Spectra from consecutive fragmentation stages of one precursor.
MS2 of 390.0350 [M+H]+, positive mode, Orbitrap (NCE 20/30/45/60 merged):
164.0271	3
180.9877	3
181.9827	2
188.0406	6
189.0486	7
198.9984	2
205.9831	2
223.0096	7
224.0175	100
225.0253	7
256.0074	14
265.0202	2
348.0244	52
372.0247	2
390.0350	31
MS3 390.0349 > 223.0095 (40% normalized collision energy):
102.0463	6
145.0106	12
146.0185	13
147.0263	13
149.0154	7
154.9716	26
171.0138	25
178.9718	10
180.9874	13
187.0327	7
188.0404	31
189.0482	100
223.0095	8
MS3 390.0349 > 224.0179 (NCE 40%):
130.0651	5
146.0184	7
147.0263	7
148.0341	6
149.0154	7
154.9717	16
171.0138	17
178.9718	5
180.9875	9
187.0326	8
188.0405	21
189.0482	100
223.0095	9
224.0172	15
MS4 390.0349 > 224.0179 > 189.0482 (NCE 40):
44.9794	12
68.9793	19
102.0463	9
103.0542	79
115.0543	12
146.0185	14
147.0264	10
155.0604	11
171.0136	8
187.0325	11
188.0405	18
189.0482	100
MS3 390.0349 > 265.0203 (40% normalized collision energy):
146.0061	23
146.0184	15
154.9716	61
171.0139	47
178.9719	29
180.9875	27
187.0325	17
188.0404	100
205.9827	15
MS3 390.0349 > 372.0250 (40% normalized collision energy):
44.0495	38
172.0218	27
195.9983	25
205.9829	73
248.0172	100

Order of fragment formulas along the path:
C14H17ClN3O4S2+ -(C2H7NO3S)-> C12H10ClN2OS+
C14H17ClN3O4S2+ -(H2O)-> C14H15ClN3O3S2+
{"formula": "C14H16ClN3O4S2", "smiles": "Clc1ccc(-c2sc(NC(C)=O)nc2C)cc1S(=O)(=O)NCCO", "name": "PIK-93"}
